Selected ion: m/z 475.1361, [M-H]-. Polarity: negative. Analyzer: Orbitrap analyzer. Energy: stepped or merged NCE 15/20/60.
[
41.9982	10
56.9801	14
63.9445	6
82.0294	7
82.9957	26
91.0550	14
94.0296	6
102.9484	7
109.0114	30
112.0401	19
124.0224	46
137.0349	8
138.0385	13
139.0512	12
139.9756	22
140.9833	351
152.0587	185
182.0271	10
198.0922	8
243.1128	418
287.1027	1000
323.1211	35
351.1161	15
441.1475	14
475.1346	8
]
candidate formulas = C20H32ClF3O3S2 (+0.1 ppm), C23H28N2O5S2 (-1.2 ppm), C12H24F3N10O3PS (-2.0 ppm), C24H30ClN2O2PS (-4.3 ppm); 187 CHNOPSFCl formulas within 5 ppm
formula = C23H28N2O5S2
class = Amino acids, peptides, and analogues
smiles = c1csc(C2CN(CC(=O)O)C(=O)C(NC(CCc3ccccc3)C(=O)OCC)CS2)c1
name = Temocapril
